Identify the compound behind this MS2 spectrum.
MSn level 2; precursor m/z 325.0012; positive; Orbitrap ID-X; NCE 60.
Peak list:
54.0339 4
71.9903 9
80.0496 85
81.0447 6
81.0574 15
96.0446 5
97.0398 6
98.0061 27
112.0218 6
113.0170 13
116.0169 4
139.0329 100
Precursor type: [M+H]+
Anyone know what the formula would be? C13H13BrN2OS
Q: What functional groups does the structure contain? thioether; benzene ring; pyrimidine; aryl bromide
Compound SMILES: c1(Br)ccc(OCCSc2ncccn2)c(C)c1
